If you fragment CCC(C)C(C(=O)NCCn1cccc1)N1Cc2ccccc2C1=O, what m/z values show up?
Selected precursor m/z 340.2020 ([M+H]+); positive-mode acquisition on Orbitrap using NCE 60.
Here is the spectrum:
[
146.0596: 100 C9H8NO+
134.0596: 85 C8H8NO+
69.0695: 40 C5H9+
202.1227: 29 C13H16NO+
160.0753: 4 C10H10NO+
41.0384: 4 C3H5+
91.0538: 3 C7H7+
]
